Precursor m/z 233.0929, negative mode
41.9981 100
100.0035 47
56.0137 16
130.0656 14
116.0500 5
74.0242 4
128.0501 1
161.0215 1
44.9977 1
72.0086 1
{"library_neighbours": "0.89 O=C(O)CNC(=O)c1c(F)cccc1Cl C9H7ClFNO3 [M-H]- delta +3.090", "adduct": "[M-H]-", "candidate_formulas": "C10H16F2N2S (-0.2 ppm), C12H14N2O3 (-1.1 ppm), C7H15ClN6O (+2.5 ppm), C6H15N6O2P (+3.3 ppm), C7H14F4N2O2 (+4.4 ppm)", "formula": "C12H14N2O3", "fragments": "100.0035 C3H2NO3-, 56.0137 C2H2NO-, 41.9981 CNO-", "diagnostic_ions": "74.0242 = glycinate, 41.9981 = cyanate", "smiles": "O=C(O)CNC(=O)N1CCc2ccccc2C1", "instrument": "Orbitrap ID-X", "collision_energy": "NCE 60%"}
